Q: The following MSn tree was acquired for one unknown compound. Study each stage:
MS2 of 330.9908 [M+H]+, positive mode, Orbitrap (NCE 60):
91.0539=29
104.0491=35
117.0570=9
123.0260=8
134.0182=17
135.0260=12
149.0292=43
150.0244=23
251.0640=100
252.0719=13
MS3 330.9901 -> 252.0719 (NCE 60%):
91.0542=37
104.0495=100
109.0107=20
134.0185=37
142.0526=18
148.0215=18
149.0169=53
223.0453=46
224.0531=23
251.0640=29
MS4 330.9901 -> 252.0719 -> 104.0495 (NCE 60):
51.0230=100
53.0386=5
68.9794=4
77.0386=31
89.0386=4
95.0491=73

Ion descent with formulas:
C15H12BrN2S+ -(Br)-> C15H12N2S+
Q: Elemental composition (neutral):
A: C15H11BrN2S
Q: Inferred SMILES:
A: Brc1ccc(Nc2nc(-c3ccccc3)cs2)cc1
